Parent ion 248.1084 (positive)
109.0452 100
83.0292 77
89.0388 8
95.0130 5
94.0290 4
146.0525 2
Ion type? [M+H]+. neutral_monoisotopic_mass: 247.1009. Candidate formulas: C5H16F2N5O2P (+0.6 ppm), C14H14FNO2 (+1.1 ppm), C14H17NOS (-7.9 ppm); 13 CHNOPSFCl formulas within 10 ppm. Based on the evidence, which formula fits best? C14H14FNO2. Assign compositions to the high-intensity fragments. 109.0452 C7H6F+, 95.0130 C5H3O2+, 94.0290 C5H4NO+, 89.0388 C7H5+. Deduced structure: CCN(Cc1cccc(F)c1)C(=O)c1ccoc1. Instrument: Bruker timsTOF Pro 2. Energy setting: 60 eV. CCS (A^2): 153.4.
